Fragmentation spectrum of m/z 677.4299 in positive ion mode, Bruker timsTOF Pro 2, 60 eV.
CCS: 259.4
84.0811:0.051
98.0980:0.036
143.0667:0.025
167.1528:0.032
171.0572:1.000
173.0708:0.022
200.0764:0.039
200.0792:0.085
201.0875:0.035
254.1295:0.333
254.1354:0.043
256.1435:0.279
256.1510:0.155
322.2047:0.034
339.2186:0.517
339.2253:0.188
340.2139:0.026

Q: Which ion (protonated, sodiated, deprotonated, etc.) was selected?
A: [2M+H]+
Q: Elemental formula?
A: C20H26N4O
Q: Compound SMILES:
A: O=C(c1ccn(-c2ccccc2)n1)N1CCC(N2CCCCC2)CC1
Q: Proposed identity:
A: 1'-(1-phenyl-1H-pyrazole-3-carbonyl)-1,4'-bipiperidine
